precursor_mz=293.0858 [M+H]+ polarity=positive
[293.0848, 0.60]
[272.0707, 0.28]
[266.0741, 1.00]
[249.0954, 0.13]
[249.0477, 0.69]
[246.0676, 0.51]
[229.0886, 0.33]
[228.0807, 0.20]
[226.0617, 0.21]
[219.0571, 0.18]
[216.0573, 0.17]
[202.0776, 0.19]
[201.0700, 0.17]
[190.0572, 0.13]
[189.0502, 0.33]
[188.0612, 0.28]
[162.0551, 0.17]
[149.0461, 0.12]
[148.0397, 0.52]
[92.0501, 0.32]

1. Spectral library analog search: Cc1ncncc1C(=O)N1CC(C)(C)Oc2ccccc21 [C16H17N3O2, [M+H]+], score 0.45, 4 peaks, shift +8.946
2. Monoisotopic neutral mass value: 292.0772
3. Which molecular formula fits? C13H10F2N4O2
4. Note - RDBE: 10
5. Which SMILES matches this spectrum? Cn1c(=O)oc2cc(Nc3cc(C(F)F)ncn3)ccc21
6. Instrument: Bruker timsTOF Pro 2
7. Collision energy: 40 eV
